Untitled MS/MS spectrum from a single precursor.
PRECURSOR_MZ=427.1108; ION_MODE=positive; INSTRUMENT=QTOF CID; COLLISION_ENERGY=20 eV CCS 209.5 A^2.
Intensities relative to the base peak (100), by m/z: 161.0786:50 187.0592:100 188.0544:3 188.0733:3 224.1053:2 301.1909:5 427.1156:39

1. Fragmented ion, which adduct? [M+Na]+
2. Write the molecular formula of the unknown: C18H18F2N6OS
3. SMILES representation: N(C(=O)NCc1nnc2n1CCC2)c1nc(C)c(Cc2ccc(F)cc2F)s1
